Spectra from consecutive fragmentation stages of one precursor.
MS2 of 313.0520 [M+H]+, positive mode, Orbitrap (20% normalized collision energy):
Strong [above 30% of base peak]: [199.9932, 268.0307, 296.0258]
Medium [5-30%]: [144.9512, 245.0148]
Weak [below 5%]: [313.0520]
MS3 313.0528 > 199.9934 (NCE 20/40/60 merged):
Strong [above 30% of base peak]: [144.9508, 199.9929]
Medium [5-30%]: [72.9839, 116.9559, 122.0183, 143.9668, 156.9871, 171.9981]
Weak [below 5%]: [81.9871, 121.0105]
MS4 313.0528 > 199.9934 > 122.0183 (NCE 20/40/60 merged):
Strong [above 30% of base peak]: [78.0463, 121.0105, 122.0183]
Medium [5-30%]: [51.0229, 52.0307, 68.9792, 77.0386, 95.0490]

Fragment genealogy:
C12H14ClN4O2S+ -(C4H7N3O)-> C8H7ClNOS+
Molecular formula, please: C12H13ClN4O2S
Identify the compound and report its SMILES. c1(C(=O)NC(C)(Cn2cccn2)C(N)=O)cscc1Cl
